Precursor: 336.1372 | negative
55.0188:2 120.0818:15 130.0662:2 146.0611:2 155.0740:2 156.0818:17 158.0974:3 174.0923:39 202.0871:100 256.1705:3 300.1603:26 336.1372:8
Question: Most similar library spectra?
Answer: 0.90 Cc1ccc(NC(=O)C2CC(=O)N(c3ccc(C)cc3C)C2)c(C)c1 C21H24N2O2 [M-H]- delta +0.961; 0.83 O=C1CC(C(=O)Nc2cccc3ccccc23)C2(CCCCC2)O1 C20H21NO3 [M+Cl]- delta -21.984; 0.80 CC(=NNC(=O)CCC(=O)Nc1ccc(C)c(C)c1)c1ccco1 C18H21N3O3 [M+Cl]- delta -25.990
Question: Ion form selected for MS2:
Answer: [M+Cl]-
Question: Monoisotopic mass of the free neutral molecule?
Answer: 301.1678
Question: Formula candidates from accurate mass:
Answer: C18H23NO3 (0.0 ppm), C13H26F3NOS (-3.1 ppm), C13H23F4NO2 (+4.3 ppm); 11 CHNOPSFCl formulas within 5 ppm
Question: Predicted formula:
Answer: C18H23NO3
Question: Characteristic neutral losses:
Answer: ClH (hydrogen chloride) to 300.1603
Question: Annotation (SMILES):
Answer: Cc1ccc(C)c(NC(=O)C2CC(=O)OC23CCCCC3)c1
Question: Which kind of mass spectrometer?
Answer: Orbitrap ID-X, MSn scans merged into one pseudo-MS2
Question: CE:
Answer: NCE 15/20/40/60 merged
